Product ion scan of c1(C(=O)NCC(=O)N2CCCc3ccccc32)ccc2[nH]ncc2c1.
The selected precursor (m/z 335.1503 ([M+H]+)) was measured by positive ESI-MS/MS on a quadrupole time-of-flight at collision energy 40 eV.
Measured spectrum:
m/z = 106.0659,117.0452,118.0531,118.0664,131.0614,133.0891,134.0969,145.0405,174.0670
abundance = 10,4,3,3,17,3,8,34,100
Collision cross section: 198.9
